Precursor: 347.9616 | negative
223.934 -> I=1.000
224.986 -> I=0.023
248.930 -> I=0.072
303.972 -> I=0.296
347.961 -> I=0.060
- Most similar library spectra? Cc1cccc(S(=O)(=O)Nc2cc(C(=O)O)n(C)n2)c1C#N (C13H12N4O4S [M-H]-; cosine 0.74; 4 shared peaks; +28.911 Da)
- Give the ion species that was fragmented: [M-H]-
- Elemental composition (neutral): C11H9Cl2N3O4S
- Precursor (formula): C11H8Cl2N3O4S-
- Exercise: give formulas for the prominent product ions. 303.972 C10H8Cl2N3O2S-; 223.934 C6H4Cl2NO2S-
- Annotation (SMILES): Cn1nc(NS(=O)(=O)c2cccc(Cl)c2Cl)cc1C(=O)O
- What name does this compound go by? 3-(2,3-dichlorobenzenesulfonamido)-1-methyl-1H-pyrazole-5-carboxylic acid
- Instrument: Bruker timsTOF Pro 2
- Energy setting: 20 eV
- Collision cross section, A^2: 182.1
